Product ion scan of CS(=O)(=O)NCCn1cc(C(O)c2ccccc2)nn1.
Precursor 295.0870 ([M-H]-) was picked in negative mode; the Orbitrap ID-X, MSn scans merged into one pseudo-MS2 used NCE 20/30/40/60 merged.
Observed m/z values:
40.019 33 C2H2N-
68.025 100 C2H2N3-
76.970 2 CHO2S-
101.040 3
174.067 94 C9H8N3O-
295.087 11 C12H15N4O3S-
